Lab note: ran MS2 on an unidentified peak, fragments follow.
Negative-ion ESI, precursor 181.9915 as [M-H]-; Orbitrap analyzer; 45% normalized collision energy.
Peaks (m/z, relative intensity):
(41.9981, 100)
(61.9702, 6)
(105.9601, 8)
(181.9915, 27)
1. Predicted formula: C7H5NO3S
2. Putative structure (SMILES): N1C(=O)c2ccccc2S1(=O)=O
3. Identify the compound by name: saccharin
